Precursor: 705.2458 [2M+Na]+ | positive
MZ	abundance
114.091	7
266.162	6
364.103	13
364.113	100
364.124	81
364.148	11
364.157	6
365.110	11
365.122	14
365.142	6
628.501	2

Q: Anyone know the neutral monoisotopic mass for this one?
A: 341.1288
Q: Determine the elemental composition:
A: C17H16FN5O2
Q: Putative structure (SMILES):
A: Cn1nc(C(=O)N2CC(C)(c3ccccc3F)C2)c2nc[nH]c(=O)c21
Q: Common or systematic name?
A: 3-[3-(2-fluorophenyl)-3-methylazetidine-1-carbonyl]-1-methyl-1H,6H,7H-pyrazolo[4,3-d]pyrimidin-7-one
Q: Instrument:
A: Bruker timsTOF Pro 2
Q: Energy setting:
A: 60 eV
Q: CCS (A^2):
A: 279.6
